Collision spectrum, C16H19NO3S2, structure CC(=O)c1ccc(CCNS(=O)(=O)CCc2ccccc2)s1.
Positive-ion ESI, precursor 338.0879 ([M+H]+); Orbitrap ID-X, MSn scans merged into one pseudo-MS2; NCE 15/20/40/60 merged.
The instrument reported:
>30%: m/z 105.0697 [C8H9+]; 111.0261 [C6H7S+]; 296.0773 [C14H18NO2S2+]; 67.0541
5-30%: m/z 153.0367 [C8H9OS+]; 44.9793 [CHS+]; 184.9597; 77.0384 [C6H5+]; 338.0862 [C16H20NO3S2+]; 51.0229; 79.0540 [C6H7+]; 43.0178 [C2H3O+]; 95.0490; 212.9911 [C8H7NO2S2+]; 103.0540 [C8H7+]; 41.0386; 65.0385; 78.0463 [C6H6+]
<5%: m/z 134.0961
